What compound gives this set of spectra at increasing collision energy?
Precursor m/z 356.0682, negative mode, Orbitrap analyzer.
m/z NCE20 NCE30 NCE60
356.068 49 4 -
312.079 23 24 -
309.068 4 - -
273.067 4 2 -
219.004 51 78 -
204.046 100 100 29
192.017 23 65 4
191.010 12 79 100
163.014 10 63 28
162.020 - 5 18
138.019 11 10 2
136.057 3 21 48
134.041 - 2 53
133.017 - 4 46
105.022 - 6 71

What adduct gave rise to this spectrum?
[M-H]-
Which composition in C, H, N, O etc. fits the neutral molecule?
C17H12FN3O5
SMILES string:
O=C(Cn1c(=O)oc2cc([N+](=O)[O-])ccc21)N1CCc2ccc(F)cc21
